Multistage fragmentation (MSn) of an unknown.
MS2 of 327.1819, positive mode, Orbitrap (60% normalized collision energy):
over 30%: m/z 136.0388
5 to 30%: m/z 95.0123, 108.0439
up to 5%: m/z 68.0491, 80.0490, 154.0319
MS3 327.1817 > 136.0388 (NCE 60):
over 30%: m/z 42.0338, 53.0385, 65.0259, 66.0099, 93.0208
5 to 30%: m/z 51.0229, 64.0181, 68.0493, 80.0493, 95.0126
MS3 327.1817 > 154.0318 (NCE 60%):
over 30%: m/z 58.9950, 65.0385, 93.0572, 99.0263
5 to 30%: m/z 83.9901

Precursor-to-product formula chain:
C18H23N4O2+ -(C11H17N3)-> C7H6NO2+
1. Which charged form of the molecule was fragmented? [M+H]+
2. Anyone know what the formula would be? C18H22N4O2
3. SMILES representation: COc1ncccc1C(=O)N1C2CCC1CC(n1cc(C)cn1)C2
